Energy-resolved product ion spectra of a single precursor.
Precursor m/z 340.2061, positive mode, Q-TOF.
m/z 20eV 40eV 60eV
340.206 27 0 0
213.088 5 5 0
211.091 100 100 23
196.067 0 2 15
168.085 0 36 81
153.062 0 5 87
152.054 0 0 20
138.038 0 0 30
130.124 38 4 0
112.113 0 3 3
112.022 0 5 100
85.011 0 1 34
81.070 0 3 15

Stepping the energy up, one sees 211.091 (C10H15N2OS+) lose its lead to 112.022 (C5H6NS+).
{"adduct": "[M+H]+", "formula": "C17H29N3O2S", "smiles": "CN(CC1CCCC1O)C(=O)NCCc1csc(C(C)(C)C)n1"}
